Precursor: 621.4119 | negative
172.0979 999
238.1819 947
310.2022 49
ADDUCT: [2M-H]-
NEUTRAL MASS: 311.2097
FORMULA: C17H29NO4
FRAGMENTS: 310.2022 C17H28NO4-, 238.1819 C14H24NO2-, 172.0979 C8H14NO3-
NAME: 3-[2-cycloheptyl-N-(oxan-4-yl)acetamido]propanoic acid
SMILES: C(=O)(O)CCN(C(=O)CC1CCCCCC1)C1CCOCC1
INSTRUMENT: Bruker timsTOF Pro 2
COLLISION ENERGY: 60 eV
CCS: 259.8
